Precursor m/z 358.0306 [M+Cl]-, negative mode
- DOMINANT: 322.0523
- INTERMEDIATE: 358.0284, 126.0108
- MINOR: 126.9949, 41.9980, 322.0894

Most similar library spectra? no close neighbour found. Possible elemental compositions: C6H13F4N7S2 (+0.6 ppm), C13H14ClN5OS (+1.4 ppm), C19H6FN5 (+1.5 ppm); 37 CHNOPSFCl formulas within 5 ppm. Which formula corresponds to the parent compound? C13H14ClN5OS. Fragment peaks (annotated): 322.0523 C13H13ClN5OS-; 41.9980 CNO-. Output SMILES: Cc1nnc(N2CC(NC(=O)Nc3cccc(Cl)c3)C2)s1. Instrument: Orbitrap ID-X. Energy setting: 15% (normalized).
